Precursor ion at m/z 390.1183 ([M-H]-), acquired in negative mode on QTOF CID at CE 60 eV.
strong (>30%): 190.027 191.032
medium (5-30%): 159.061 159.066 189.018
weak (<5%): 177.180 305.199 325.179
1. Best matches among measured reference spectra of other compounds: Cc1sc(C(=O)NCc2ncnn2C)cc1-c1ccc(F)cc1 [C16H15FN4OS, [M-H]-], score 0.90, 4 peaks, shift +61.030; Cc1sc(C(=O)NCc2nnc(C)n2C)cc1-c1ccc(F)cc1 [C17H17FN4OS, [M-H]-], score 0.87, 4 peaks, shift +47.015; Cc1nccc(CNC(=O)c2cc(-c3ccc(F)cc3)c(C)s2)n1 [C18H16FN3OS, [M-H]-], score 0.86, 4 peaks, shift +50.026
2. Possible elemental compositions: C20H22FNO4S (+0.6 ppm), C14H24F3NO6S (-5.3 ppm), C16H24ClFN3O3P (+7.1 ppm), C15H28ClF2NO2S2 (+9.6 ppm); 125 CHNOPSFCl formulas within 10 ppm
3. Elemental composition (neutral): C20H22FNO4S
4. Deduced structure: Cc1sc(C(=O)N(CCC(=O)O)C2CCOCC2)cc1-c1ccc(F)cc1
5. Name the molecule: 3-{1-[4-(4-fluorophenyl)-5-methylthiophen-2-yl]-N-(oxan-4-yl)formamido}propanoic acid
